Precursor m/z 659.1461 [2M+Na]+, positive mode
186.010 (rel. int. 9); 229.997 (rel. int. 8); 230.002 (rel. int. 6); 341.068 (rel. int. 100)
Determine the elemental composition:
C14H14N4O3S
Which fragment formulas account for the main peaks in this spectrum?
341.068 C14H14N4NaO3S+, 186.010 C7H5N3NaS+
What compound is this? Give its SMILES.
O=C(O)C1CCCN(C(=O)c2csc(-c3ncccn3)n2)C1
Which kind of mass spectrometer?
Bruker timsTOF Pro 2
Collision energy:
60 eV
CCS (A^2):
230.1
